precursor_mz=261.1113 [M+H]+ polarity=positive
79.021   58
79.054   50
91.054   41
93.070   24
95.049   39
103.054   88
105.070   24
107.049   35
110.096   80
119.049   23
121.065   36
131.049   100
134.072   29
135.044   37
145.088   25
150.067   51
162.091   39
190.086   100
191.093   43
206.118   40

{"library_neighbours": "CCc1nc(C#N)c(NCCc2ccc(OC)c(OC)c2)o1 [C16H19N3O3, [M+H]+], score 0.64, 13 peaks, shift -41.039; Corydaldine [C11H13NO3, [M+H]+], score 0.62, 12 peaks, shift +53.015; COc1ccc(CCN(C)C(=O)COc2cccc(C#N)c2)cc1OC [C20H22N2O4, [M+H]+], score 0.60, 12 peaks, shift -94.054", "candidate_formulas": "C9H17N4O3P (+0.8 ppm), C10H16F4O3 (+1.8 ppm), C13H18F2OS (-2.4 ppm), C15H16O4 (-3.2 ppm), C6H18FN4O4P (-3.6 ppm); 11 CHNOPSFCl formulas within 5 ppm", "formula": "C15H16O4", "fragments": "131.049 C9H7O+; 103.054 C8H7+; 91.054 C7H7+", "diagnostic_ions": "91.054 = benzyl/tropylium", "class": "Phenylpropanoids and polyketides > Coumarins and derivatives", "smiles": "C=C(C)C(O)Cc1c(OC)ccc2ccc(=O)oc12", "name": "Auraptenol", "reported_from": "Murraya paniculata, Cnidium monnieri, Murraya exotica", "instrument": "Orbitrap ID-X", "collision_energy": "NCE 60"}
